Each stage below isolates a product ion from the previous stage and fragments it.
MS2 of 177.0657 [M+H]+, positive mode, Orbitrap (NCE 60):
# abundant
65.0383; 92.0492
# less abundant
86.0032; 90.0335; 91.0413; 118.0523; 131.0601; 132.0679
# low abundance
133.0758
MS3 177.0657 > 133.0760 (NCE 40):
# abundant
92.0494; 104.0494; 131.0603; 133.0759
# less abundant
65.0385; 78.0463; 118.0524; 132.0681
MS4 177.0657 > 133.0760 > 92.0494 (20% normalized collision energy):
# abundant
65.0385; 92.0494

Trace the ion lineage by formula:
C9H9N2O2+ -(CO2)-> C8H9N2+ -(C2H3N)-> C6H6N+
1. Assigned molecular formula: C9H8N2O2
2. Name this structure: 2-Methyl-2H-indazole-3-carboxylic acid
3. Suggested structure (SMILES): Cn1nc2ccccc2c1C(=O)O
